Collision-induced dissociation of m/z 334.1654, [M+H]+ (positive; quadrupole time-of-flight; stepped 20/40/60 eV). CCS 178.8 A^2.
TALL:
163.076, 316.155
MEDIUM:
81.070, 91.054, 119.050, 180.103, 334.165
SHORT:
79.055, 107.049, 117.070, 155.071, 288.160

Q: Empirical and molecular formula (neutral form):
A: C18H23NO5
Q: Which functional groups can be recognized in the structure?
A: carboxylic acid, amide, benzene ring
Q: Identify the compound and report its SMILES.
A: O=C(O)C1CCCC(C(=O)NCCc2ccc3c(c2)OCCO3)C1
